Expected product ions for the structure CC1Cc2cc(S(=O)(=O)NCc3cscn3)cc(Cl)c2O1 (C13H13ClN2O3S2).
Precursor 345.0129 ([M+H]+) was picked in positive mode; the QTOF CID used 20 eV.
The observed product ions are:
<peak_mz>98.0064 167.0259 176.9797 214.9927 230.9884 266.0403 327.0022 327.9878 345.0137</peak_mz>
<relInt>100 5 5 4 30 30 7 6 65</relInt>
CCS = 180.9
